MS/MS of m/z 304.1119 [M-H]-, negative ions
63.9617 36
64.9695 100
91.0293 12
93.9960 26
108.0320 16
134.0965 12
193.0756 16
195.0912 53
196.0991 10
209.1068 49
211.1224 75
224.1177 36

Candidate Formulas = C15H19N3O2S (-2.0 ppm), C15H16F5N (-3.7 ppm), C8H19N9S2 (-4.3 ppm); 21 CHNOPSFCl formulas within 5 ppm
Formula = C15H19N3O2S
Smiles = CNS(=O)(=O)c1cccnc1Nc1cccc(C(C)C)c1
Instrument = Orbitrap ID-X
Collision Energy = 60% (normalized)
